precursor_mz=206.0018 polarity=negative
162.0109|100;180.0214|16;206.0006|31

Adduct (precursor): [M-H]-. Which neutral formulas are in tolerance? C10H6ClNO2 (+1.8 ppm), C6H7FNO4P (-2.9 ppm), C7H7ClFNO3 (-3.7 ppm); 6 CHNOPSFCl formulas within 5 ppm. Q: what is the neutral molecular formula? C10H6ClNO2. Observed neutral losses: CO2 (carbon dioxide) to 162.0109. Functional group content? carboxylic acid, benzene ring, pyridine, aryl chloride. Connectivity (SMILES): O=C(O)c1ccc(Cl)c2ncccc12. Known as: 8-chloroquinoline-5-carboxylic acid. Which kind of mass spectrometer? Orbitrap ID-X. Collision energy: NCE 15%.
